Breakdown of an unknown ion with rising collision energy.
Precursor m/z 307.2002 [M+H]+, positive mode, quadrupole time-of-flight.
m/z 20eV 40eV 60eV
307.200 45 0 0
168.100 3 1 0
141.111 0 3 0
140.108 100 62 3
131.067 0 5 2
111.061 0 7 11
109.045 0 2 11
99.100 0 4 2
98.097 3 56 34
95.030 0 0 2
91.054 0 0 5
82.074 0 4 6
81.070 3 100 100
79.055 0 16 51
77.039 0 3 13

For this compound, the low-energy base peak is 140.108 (C8H14NO+) and the high-energy base peak is 81.070 (C6H9+).
{"fragments": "140.108 C8H14NO+; 111.061 C7H8F+; 109.045 C7H6F+; 98.097 C6H12N+; 81.070 C6H9+; 79.055 C6H7+; 77.039 C6H5+", "formula": "C15H25F3N2O", "smiles": "C1CC(C(F)(F)F)CCC1NC1CCC(NC(C)=O)CC1"}
